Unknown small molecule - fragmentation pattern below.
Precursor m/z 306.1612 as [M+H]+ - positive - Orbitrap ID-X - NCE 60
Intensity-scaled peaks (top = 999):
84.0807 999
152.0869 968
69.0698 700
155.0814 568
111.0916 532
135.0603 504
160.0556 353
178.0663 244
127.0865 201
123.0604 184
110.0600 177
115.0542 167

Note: [M+H]+ assumed; M = 306.1612 - 1.0073 = 305.1539 Da.
The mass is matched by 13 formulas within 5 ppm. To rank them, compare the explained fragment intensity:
C16H20FN3O2 -0.1 ppm, 100%
C9H17F2N9O +5.0 ppm, 87%
C13H21F2N3O3 -3.8 ppm, 77%
Unlike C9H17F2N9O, C16H20FN3O2 can explain m/z 155.0814, namely as C7H11N2O2+.
Fragment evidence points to C16H20FN3O2; deviation -0.1 ppm, 8 rings plus double bonds.
Working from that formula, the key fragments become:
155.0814 C7H11N2O2+, loss of C9H10FN
152.0869 C9H11FN+, loss of C7H10N2O2
111.0916 C6H11N2+, loss of C10H10FNO2
84.0807 C5H10N+, loss of C11H11FN2O2
69.0698 C5H9+, loss of C11H12FN3O2
Which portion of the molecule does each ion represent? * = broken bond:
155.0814 *C(=O)NC1CCCCNC1=O
152.0869 *N1CCc2c(F)cccc2C1
Taken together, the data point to C1CCCNC(=O)C1NC(=O)N1CCc2c(F)cccc2C1 (C16H20FN3O2).
